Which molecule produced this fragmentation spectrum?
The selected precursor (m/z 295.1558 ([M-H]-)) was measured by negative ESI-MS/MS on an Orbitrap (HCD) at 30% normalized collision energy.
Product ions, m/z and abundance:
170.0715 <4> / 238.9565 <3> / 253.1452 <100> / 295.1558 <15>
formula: C17H20N4O
smiles: CC(=O)N1CCC(Nc2cc(-c3ccccc3)ncn2)CC1
